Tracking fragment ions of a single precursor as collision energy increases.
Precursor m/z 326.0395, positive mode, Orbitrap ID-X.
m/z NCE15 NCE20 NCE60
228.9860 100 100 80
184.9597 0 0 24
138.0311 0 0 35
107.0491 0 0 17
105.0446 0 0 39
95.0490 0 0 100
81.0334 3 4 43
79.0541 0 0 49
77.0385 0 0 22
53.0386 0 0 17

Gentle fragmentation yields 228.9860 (C9H10BrO2+) as the main ion, while stronger fragmentation makes 95.0490 (C6H7O+) the main ion.
Ionization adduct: [M+H]+. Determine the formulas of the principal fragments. 228.9860 C9H10BrO2+; 184.9597 C7H6BrO+; 107.0491 C7H7O+; 95.0490 C6H7O+; 81.0334 C5H5O+; 77.0385 C6H5+; 53.0386 C4H5+. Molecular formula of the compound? C14H16BrNO3. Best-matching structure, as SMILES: COc1cc(CNCc2ccco2)cc(Br)c1OC. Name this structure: 1-(3-bromo-4,5-dimethoxyphenyl)-N-(furan-2-ylmethyl)methanamine.
